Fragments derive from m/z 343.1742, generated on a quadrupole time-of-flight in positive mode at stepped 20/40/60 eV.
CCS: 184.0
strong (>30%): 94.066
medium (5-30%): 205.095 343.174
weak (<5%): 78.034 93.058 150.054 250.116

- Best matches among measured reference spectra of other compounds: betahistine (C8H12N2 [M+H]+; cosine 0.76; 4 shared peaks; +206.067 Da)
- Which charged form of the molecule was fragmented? [M+H]+
- Neutral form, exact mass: 342.1667
- So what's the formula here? C16H21F3N4O
- Formula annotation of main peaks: 250.116 C10H15F3N3O+; 205.095 C9H12F3N2+
- Annotation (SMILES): CC(C(=O)NCc1ccn(C)c1)c1c(C)nn(CC(F)(F)F)c1C
